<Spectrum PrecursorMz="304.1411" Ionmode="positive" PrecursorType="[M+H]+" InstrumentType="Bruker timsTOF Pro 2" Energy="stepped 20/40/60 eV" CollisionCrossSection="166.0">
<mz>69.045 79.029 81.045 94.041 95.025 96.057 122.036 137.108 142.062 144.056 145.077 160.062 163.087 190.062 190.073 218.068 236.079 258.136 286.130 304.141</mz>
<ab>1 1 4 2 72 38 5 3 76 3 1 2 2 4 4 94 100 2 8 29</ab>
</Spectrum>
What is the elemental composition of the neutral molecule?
C14H17N5O3
Notes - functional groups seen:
carboxylic acid, amide, pyrazole
Any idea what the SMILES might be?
O=C(O)Cn1ccc(NC(=O)c2ccnn2CC2CCC2)n1
Name:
2-{3-[1-(cyclobutylmethyl)-1H-pyrazole-5-amido]-1H-pyrazol-1-yl}acetic acid
